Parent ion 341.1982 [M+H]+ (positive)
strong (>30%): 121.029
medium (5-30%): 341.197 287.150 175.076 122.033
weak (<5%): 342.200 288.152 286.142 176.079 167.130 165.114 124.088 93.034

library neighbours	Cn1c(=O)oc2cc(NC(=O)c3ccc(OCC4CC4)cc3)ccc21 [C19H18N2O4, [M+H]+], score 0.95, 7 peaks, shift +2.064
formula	C19H24N4O2
fragments	287.150 C15H19N4O2+; 175.076 C11H11O2+; 121.029 C7H5O2+
groups	amide, benzene ring
smiles	CC(C)c1nnc2n1CCN(C(=O)c1ccc(OCC3CC3)cc1)C2
instrument	Bruker timsTOF Pro 2
collision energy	40 eV
ccs	193.9
